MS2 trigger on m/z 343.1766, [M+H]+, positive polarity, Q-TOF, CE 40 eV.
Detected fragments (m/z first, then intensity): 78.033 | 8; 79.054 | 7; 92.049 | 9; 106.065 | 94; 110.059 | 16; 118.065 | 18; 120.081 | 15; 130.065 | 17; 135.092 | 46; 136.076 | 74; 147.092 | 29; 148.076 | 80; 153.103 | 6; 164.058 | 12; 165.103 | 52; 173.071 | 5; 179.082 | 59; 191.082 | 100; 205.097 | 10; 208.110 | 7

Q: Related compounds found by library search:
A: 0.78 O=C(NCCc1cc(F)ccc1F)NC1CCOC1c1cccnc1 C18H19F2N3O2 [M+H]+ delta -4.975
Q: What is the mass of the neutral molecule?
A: 342.1692
Q: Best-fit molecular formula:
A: C18H22N4O3
Q: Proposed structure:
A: COc1cnccc1C(C)NC(=O)NC1CCOC1c1cccnc1
